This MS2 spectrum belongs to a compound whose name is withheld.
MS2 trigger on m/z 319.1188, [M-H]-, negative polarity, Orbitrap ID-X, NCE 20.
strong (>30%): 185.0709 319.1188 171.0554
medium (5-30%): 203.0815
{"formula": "C18H16N4O2", "smiles": "Cc1cccnc1NC(=O)Cn1cnc(-c2ccccc2)cc1=O"}
